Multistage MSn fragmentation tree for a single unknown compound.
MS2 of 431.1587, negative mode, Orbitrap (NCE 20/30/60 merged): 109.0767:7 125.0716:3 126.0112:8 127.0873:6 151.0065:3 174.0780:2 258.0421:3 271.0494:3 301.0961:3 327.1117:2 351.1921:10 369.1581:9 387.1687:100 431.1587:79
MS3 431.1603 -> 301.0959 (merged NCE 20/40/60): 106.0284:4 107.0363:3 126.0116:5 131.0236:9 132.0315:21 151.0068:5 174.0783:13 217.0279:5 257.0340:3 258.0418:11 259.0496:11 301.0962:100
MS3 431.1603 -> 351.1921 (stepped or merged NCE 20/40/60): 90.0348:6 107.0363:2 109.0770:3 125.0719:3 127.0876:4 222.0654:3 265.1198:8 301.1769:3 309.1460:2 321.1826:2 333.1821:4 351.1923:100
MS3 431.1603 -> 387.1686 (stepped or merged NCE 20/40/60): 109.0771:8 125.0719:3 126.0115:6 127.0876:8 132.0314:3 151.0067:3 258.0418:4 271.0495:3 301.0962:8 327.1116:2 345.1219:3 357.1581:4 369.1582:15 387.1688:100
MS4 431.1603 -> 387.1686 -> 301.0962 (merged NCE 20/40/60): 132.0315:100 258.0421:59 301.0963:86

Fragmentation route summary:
C20H24ClN6O3- -(C6H10O3)-> C14H14ClN6-
C20H24ClN6O3- -(CHClO2)-> C19H23N6O-
C20H24ClN6O3- -(CO2)-> C19H24ClN6O- -(C5H10O)-> C14H14ClN6-
{"adduct": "[M-H]-", "formula": "C20H25ClN6O3", "class": "Purines and purine derivatives", "smiles": "CC(C)C(CO)Nc1nc(Nc2ccc(C(=O)O)c(Cl)c2)c2ncn(C(C)C)c2n1", "name": "Purvalanol B"}
